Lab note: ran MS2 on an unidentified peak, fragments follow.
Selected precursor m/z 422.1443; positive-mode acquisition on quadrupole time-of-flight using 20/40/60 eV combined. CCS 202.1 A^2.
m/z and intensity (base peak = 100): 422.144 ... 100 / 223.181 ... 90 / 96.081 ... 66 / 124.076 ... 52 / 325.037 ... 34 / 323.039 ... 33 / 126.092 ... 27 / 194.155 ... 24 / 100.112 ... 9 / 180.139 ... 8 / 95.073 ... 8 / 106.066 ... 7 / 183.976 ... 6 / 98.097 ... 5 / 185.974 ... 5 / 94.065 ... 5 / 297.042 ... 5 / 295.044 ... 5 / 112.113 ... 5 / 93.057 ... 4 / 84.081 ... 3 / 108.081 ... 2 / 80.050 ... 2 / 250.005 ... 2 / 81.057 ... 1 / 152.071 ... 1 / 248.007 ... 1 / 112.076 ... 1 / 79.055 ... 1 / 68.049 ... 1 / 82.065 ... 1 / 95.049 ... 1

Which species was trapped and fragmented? [M+H]+
Which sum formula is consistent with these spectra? C20H28BrN3O2
Putative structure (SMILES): O=C(CN1CCC(C(=O)N2CCCCCC2)CC1)Nc1cccc(Br)c1
